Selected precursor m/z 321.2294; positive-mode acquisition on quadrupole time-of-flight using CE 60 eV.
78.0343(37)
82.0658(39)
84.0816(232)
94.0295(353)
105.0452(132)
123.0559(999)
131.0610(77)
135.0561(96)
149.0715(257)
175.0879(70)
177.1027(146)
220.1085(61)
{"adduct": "[M+H]+", "neutral_mass": "320.2212", "formula": "C17H28N4O2", "fragments": "149.0715 C8H9N2O+, 123.0559 C6H7N2O+, 94.0295 C5H4NO+", "diagnostic_ions": "84.0816 = tetrahydropyridinium (piperidine type)", "groups": "urea; pyridine; piperidine", "smiles": "N(C(=O)N(C)C(C)C)C1CCN(c2cccc(OCC)n2)CC1"}
